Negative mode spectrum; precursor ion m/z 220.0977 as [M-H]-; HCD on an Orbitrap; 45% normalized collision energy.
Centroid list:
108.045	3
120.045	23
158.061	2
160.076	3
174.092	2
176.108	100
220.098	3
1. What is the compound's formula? C12H15NO3
2. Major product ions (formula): 176.108 C11H14NO-, 120.045 C7H6NO-
3. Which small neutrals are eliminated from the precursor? CO2 (carbon dioxide) to 176.108
4. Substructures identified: carboxylic acid, pyridine
5. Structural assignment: CC1(C)CCc2[nH]c(=O)c(C(=O)O)cc2C1
6. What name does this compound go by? 6,6-dimethyl-2-oxo-1,2,5,6,7,8-hexahydroquinoline-3-carboxylic acid
